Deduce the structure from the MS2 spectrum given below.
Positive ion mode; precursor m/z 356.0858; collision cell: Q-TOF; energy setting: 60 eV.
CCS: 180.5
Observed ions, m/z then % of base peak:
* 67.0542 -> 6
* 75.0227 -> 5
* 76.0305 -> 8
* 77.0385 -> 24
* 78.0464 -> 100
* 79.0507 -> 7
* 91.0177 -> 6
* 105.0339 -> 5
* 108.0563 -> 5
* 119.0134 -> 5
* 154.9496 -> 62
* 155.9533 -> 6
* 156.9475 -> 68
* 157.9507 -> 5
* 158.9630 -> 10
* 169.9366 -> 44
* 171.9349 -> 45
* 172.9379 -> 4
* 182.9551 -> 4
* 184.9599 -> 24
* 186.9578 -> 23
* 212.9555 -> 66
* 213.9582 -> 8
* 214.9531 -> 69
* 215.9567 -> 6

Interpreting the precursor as [M+H]+ gives M = 356.0858 - 1.0073, i.e. 355.0785 Da.
Allowing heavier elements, C16H22BrNO3 fits at +0.6 ppm (RDBE 6).
Assign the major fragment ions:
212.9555 C8H6BrO2+, loss of C8H17NO
184.9599 C7H6BrO+, loss of C9H17NO2
169.9366 C6H3BrO+, loss of C10H20NO2
154.9496 C6H4Br+, loss of C10H19NO3
78.0464 C6H6+, loss of C10H17BrNO3
Pieces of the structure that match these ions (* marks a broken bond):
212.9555 *C(=O)c1ccc(OC)c(Br)c1
184.9599 *c1ccc(OC)c(Br)c1
169.9366 *Oc1ccc(*)cc1Br
154.9496 *c1ccc(*)c(Br)c1
So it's COc1ccc(C(=O)NCC(O)C2CCCCC2)cc1Br, which fits C16H22BrNO3.
